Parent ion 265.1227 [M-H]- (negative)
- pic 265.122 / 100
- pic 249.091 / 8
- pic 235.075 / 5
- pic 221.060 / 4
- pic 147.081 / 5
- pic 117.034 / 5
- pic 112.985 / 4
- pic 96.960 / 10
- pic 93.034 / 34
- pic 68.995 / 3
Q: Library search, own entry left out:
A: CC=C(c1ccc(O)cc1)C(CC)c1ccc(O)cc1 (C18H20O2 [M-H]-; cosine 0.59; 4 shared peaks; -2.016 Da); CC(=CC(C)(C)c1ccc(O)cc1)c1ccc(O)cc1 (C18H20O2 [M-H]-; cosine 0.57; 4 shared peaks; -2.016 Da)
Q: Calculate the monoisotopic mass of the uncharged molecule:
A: 266.1307
Q: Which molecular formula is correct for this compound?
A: C18H18O2
Q: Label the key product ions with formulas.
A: 249.091 C17H13O2-; 235.075 C16H11O2-; 117.034 C8H5O-; 93.034 C6H5O-
Q: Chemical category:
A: Phenylpropanoids and polyketides > Stilbenes
Q: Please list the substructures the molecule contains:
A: phenol, benzene ring
Q: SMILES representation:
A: CC=C(C(=CC)c1ccc(O)cc1)c1ccc(O)cc1
Q: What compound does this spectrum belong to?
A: dienestrol
Q: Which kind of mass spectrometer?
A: Orbitrap ID-X
Q: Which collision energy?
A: NCE 20/45/60 merged
